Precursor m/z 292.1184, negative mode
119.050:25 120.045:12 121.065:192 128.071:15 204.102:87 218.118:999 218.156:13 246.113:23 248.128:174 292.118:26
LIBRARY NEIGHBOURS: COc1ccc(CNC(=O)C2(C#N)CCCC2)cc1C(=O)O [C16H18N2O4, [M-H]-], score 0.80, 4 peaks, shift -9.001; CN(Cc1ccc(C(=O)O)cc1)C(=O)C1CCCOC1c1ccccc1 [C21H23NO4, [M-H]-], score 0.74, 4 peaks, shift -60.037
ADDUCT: [M-H]-
NEUTRAL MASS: 293.1263
CANDIDATE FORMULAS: C15H19NO5 (-2.2 ppm), C11H15F4N5 (-2.3 ppm), C16H20FNOS (+2.4 ppm); 10 CHNOPSFCl formulas within 5 ppm
FORMULA: C15H19NO5
FRAGMENTS: 248.128 C14H18NO3-; 218.118 C13H16NO2-; 204.102 C12H14NO2-; 121.065 C8H9O-
GROUPS: carboxylic acid; amide; methoxy; benzene ring
NAME: 2-methoxy-4-methyl-5-{[(oxolan-2-yl)methyl]carbamoyl}benzoic acid
SMILES: COc1cc(C)c(C(=O)NCC2CCCO2)cc1C(=O)O
INSTRUMENT: Orbitrap ID-X
COLLISION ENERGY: NCE 20
